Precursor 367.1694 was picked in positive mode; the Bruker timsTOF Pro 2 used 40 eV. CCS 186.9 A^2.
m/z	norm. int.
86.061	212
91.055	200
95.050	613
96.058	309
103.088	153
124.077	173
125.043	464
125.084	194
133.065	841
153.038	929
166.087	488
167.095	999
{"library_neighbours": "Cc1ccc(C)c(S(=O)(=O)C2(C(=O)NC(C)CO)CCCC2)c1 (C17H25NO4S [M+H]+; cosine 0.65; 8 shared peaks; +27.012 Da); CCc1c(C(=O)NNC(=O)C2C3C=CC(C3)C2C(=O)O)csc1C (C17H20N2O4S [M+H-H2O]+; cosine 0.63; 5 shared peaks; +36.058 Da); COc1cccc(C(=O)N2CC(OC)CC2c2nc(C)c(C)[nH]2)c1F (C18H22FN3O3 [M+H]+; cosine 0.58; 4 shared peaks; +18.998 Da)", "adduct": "[M+H]+", "neutral_mass": "366.1613", "candidate_formulas": "C18H26N2O4S (+2.2 ppm), C17H31ClO4S (-2.8 ppm), C19H27O5P (+6.9 ppm); 76 CHNOPSFCl formulas within 10 ppm", "formula": "C18H26N2O4S", "rdbe": "7", "groups": "amide; sulfone; benzene ring", "name": "3-{[1-(2,5-dimethylbenzenesulfonyl)cyclopentyl]formamido}-N-methylpropanamide", "smiles": "CNC(=O)CCNC(=O)C1(S(=O)(=O)c2cc(C)ccc2C)CCCC1"}
